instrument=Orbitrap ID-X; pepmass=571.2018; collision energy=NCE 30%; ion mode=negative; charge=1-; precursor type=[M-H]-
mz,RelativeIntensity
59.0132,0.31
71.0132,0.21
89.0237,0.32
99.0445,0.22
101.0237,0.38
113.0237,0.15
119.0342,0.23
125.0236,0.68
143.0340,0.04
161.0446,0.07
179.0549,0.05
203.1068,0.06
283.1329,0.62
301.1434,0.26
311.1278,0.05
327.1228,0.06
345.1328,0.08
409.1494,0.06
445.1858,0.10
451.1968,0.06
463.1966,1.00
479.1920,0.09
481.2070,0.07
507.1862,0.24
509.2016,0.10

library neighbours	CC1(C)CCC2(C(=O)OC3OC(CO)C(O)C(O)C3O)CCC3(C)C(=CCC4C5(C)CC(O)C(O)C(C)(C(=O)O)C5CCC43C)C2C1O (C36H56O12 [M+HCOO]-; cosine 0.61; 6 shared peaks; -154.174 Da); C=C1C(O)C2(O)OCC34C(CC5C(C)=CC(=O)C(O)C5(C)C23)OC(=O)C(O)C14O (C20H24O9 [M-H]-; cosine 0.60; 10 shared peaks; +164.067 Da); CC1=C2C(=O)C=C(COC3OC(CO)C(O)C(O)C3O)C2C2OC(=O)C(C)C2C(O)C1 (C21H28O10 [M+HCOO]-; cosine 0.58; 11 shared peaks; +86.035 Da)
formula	C26H36O14
fragments	463.1966 C24H31O9-, 283.1329 C18H19O3-, 125.0236 C6H5O3-, 101.0237 C4H5O3-, 89.0237 C3H5O3-
class	Lipids and lipid-like molecules > Prenol lipids
np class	Terpenoids / Triterpenoids / Quassinoids
smiles	C=C1C(O)C2(O)OCC34C(CC5C(C)=CC(OC6OC(CO)C(O)C(O)C6O)C(O)C5(C)C23)OC(=O)C(O)C14O
name	Eurycomanol 2-O-
main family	Simaroubaceae
